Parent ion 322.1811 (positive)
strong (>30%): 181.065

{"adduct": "[M+H]+", "candidate_formulas": "C8H22F3N7O3 (+0.6 ppm), C11H24FN7OS (-2.8 ppm), C21H23NO2 (+2.9 ppm), C13H24F5NO2 (+3.4 ppm); 14 CHNOPSFCl formulas within 5 ppm", "formula": "C21H23NO2", "precursor_ion": "C21H24NO2+", "fragments": "181.065 C13H9O+", "rdbe": "11", "smiles": "C1C(C)CC(C)CN1C(=O)C1c2ccccc2Oc2ccccc21", "name": "(3,5-Dimethylpiperidin-1-yl)(9H-xanthen-9-yl)methanone", "instrument": "Orbitrap ID-X", "collision_energy": "NCE 45"}
